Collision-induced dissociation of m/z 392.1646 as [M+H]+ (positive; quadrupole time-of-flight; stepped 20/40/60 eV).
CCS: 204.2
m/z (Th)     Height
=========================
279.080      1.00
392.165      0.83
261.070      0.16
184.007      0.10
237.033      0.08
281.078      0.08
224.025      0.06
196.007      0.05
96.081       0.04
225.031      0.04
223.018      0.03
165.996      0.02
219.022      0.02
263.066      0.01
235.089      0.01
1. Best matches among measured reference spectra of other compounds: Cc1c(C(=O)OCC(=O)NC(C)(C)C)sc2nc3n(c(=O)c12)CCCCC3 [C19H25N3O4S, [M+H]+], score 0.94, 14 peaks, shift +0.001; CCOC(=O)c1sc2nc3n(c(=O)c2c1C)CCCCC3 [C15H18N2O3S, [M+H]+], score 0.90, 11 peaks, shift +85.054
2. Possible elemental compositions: C19H25N3O4S (+1.9 ppm), C22H21F4NO (+3.6 ppm), C15H29F3NO3PS (+3.9 ppm), C13H28Cl2FN5O3 (+5.1 ppm), C18H28Cl2FN3O (-5.2 ppm); 105 CHNOPSFCl formulas within 10 ppm
3. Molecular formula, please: C19H25N3O4S
4. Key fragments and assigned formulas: 279.080 C13H15N2O3S+; 261.070 C13H13N2O2S+; 237.033 C10H9N2O3S+; 96.081 C6H10N+
5. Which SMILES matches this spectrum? Cc1c(C(=O)OCC(=O)NCC(C)C)sc2nc3n(c(=O)c12)CCCCC3
